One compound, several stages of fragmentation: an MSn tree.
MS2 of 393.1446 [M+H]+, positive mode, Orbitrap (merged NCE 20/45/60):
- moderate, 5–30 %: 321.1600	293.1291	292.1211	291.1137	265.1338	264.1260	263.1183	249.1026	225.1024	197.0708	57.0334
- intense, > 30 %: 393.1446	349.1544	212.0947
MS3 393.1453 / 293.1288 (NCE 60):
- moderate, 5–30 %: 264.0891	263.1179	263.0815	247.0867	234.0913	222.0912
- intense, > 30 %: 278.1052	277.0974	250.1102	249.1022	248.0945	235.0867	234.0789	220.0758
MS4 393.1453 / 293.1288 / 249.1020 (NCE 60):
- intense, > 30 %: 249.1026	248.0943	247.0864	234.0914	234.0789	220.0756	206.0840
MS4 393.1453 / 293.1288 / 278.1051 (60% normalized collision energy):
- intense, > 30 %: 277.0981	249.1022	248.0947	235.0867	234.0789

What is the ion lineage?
C22H21N2O5+, minus C4H4O3 gives C18H17N2O2+, minus C2H4O gives C16H13N2O+
C22H21N2O5+, minus C4H4O3 gives C18H17N2O2+, minus CH3 gives C17H14N2O2+
formula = C22H20N2O5
class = Alkaloids and derivatives / Camptothecins
name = 7-Ethyl-10-hydroxycamptothecin
smiles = CCc1c2c(nc3ccc(O)cc13)-c1cc3c(c(=O)n1C2)COC(=O)C3(O)CC
